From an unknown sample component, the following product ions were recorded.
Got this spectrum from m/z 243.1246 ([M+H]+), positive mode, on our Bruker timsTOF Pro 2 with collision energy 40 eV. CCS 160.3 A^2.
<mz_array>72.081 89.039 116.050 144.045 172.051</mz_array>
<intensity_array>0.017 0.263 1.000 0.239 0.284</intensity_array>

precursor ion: C13H15N4O+
fragments: 172.051 C9H6N3O+
formula: C13H14N4O
smiles: O=C(c1cc(-c2ccncc2)[nH]n1)N1CCCC1
